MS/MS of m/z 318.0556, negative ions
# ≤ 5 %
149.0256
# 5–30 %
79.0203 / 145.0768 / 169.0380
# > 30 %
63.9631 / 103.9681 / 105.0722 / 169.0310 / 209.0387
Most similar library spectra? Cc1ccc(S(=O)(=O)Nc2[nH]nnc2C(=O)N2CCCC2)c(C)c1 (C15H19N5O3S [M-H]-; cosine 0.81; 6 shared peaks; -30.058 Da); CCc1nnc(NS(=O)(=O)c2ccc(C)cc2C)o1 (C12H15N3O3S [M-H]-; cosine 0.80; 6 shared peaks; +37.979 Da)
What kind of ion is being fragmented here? [M-H]-
Neutral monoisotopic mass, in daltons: 319.0627
From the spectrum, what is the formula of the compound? C14H13N3O4S
Formula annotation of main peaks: 105.0722 C8H9-; 63.9631 O2S-
Groups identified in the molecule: sulfonamide; benzene ring; furan
Canonical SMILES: Cc1ccc(C)c(S(=O)(=O)Nc2nnc(-c3ccco3)o2)c1
Putative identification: N-[5-(furan-2-yl)-1,3,4-oxadiazol-2-yl]-2,5-dimethylbenzene-1-sulfonamide
Instrument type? Bruker timsTOF Pro 2
Collision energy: 60 eV
Collision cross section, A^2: 172.1
